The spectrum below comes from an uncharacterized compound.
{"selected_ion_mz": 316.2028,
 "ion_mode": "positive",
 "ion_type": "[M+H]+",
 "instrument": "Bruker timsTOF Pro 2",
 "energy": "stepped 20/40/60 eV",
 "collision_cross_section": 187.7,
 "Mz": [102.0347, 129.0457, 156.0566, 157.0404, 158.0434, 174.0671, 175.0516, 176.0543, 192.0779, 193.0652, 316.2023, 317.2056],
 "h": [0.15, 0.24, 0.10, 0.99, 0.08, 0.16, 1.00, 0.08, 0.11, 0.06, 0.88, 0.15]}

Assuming [M+H]+, what neutral mass results? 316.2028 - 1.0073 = 315.1955 Da.
Of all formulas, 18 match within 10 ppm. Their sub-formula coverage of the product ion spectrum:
C13H28F3N3S -0.3 ppm, 36%
C11H25N9S +0.5 ppm, 36%
C16H30NO3P -2.6 ppm, 36%
C18H25N3O2 +2.7 ppm, 88%
C13H26ClN7 +5.4 ppm, 72%
Final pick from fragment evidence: C18H25N3O2, at +2.7 ppm, RDBE 8.
Candidate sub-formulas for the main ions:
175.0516 C9H7N2O2+, loss of C9H19N
174.0671 C9H8N3O+, loss of C9H18O
157.0404 C9H5N2O+, loss of C9H21NO
129.0457 C8H5N2+, loss of C10H21NO2
102.0347 C7H4N+, loss of C11H22N2O2
Substructure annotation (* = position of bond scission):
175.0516 *C(=O)c1cccc2[nH]c(CO)nc12
174.0671 *Cc1nc2c(C(=O)N*)cccc2[nH]1
157.0404 *Cc1nc2c(C(*)=O)cccc2[nH]1
129.0457 *Cc1nc2c(*)cccc2[nH]1
The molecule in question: N-[(2R)-1-cyclohexylpropan-2-yl]-2-(hydroxymethyl)-1H-1,3-benzodiazole-4-carboxamide (C18H25N3O2), SMILES CC(CC1CCCCC1)NC(=O)c1cccc2[nH]c(CO)nc12.
